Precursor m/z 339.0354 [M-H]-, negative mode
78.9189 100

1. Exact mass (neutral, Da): 340.0423
2. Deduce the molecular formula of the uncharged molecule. C14H17BrN2O3
3. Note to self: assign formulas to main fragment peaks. 78.9189 Br-
4. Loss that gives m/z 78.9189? C14H16N2O3
5. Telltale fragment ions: 78.9189 = bromide
6. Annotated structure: Cc1c(Br)cncc1C(=O)N1CCCCC1CC(=O)O
7. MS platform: Bruker timsTOF Pro 2
8. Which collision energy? 60 eV
9. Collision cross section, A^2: 170.0
